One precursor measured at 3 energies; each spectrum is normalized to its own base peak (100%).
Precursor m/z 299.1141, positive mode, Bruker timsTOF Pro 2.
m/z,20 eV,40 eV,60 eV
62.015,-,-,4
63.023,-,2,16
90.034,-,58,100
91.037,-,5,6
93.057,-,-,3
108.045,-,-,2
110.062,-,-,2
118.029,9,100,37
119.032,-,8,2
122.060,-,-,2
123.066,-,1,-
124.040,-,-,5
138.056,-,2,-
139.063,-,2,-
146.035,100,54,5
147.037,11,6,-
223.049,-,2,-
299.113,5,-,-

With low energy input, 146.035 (C7H4N3O+) is the prominent product ion; with high energy input, 90.034 (C6H4N+) is.
Ion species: [M+H]+
Formula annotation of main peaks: 146.035 C7H4N3O+, 118.029 C7H4NO+, 90.034 C6H4N+
Which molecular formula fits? C15H14N4O3
Elucidated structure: COc1ccc(NC(=O)c2ccc3[nH]nnc3c2)c(OC)c1
